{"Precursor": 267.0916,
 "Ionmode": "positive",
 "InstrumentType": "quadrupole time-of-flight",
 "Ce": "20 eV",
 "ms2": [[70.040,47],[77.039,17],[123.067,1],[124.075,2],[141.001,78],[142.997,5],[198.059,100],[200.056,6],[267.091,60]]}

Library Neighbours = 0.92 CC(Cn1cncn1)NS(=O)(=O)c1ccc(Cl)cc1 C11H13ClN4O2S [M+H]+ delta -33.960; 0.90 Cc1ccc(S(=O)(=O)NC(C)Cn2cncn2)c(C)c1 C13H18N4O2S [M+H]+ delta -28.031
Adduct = [M+H]+
Formula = C11H14N4O2S
Fragments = 198.059 C9H12NO2S+; 141.001 C6H5O2S+; 77.039 C6H5+; 70.040 C2H4N3+
Diagnostic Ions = 77.039 = phenyl
Smiles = CC(Cn1cncn1)NS(=O)(=O)c1ccccc1
